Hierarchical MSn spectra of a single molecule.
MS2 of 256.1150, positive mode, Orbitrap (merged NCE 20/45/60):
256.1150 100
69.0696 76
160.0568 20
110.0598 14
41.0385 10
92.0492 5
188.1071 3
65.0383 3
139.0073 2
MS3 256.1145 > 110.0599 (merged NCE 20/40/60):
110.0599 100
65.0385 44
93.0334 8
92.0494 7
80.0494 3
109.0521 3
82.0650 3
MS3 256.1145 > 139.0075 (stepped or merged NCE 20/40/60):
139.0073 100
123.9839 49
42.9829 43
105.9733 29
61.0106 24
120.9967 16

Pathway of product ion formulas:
C13H16F2NO2+ -(C7H8F2O)-> C6H8NO+
{"adduct": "[M+H]+", "formula": "C13H15F2NO2", "smiles": "O=C(Nc1ccc(OC(F)F)cc1)C1CCCC1"}
